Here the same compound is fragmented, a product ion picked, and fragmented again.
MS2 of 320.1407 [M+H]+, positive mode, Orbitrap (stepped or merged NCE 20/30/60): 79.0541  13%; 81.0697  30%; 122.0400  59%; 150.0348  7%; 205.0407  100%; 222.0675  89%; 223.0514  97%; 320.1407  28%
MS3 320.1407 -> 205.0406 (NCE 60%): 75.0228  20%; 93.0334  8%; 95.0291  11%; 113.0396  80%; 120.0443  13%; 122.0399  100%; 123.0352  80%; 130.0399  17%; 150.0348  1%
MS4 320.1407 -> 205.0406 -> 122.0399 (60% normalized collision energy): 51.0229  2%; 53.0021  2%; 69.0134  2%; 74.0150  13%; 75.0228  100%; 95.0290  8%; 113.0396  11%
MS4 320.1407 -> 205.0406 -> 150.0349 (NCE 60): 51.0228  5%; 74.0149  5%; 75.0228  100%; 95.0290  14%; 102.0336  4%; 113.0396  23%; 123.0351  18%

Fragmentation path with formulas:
C16H19FN3O3+ -(C6H13NO)-> C10H6FN2O2+ -(C2HNO)-> C8H5FNO+
- Which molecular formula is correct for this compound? C16H18FN3O3
- Structure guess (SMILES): O=C(NC1CCC(O)CC1)c1nn(-c2ccccc2F)cc1O
